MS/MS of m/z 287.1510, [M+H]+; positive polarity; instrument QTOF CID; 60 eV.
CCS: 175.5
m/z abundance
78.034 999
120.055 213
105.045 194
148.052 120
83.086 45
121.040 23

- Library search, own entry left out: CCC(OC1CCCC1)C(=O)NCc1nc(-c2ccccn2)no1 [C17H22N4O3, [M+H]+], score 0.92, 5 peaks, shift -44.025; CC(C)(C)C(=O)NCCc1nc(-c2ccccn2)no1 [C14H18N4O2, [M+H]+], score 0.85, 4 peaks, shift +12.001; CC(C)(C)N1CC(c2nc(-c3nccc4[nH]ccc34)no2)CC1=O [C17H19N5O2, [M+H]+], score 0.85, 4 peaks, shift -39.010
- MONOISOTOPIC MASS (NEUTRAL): 286.1430
- Which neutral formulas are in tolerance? C9H24Cl2N6 (-0.8 ppm), C15H18N4O2 (+2.6 ppm), C13H23N2O3P (-3.2 ppm), C10H24FN2O4P (-7.2 ppm); 22 CHNOPSFCl formulas within 10 ppm
- Top-ranked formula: C15H18N4O2
- Fragment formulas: 148.052 C7H6N3O+; 120.055 C6H6N3+; 83.086 C6H11+; 78.034 C5H4N+
- Notes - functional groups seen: amide, pyridine
- Identify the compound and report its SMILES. CC1(C)CC(C(=O)NCc2nc(-c3ccccn3)no2)C1
